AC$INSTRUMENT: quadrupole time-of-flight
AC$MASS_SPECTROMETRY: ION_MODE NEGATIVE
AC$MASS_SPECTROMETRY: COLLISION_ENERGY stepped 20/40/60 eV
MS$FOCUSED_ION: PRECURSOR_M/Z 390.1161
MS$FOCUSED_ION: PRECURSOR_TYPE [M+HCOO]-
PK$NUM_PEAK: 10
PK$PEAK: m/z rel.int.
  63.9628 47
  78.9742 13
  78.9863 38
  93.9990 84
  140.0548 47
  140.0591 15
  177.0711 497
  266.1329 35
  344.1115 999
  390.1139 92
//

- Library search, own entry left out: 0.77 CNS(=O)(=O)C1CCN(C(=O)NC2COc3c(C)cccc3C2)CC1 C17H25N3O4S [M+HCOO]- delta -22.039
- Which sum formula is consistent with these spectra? C14H23N3O3S2
- Annotated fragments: 344.1115 C14H22N3O3S2-; 266.1329 C13H20N3OS-; 140.0548 C7H10NS-; 78.9863 CH3O2S-; 63.9628 O2S-
- What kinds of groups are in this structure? sulfonamide; urea; piperidine; thiophene
- Best-matching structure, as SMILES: Cc1ccc(C(C)NC(=O)NC2CCCN(S(C)(=O)=O)C2)s1
